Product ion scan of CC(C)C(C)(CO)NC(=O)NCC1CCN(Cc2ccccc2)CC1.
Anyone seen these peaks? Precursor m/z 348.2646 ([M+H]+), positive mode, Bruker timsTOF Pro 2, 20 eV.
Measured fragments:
-----
188.144 : 9 "C13H18N+"
205.171 : 10 "C13H21N2+"
231.150 : 100 "C14H19N2O+"
348.265 : 85 "C20H34N3O2+"
-----
CCS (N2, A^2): 187.1
